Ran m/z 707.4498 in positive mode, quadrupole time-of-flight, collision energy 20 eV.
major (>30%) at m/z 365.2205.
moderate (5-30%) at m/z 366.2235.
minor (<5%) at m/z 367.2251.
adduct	[2M+Na]+
neutral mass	342.2307
formula	C21H30N2O2
fragments	365.2205 C21H30N2NaO2+
